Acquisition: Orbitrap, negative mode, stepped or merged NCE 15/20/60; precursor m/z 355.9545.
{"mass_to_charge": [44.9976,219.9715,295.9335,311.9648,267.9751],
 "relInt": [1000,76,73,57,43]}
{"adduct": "[M+HCOO]-", "candidate_formulas": "C6H4Cl2FN7OS (+1.2 ppm), C8HClF3N3O5 (+2.0 ppm), C13H7Cl2NO2S (-3.7 ppm); 25 CHNOPSFCl formulas within 5 ppm", "formula": "C13H7Cl2NO2S", "rdbe": "10", "smiles": "CSc1cc(-c2ccc(Cl)c(Cl)c2)oc(=O)c1C#N", "name": "2-Oxo-4-(methylthio)-6-(3,4-dichlorophenyl)-2H-pyran-3-carbonitrile"}
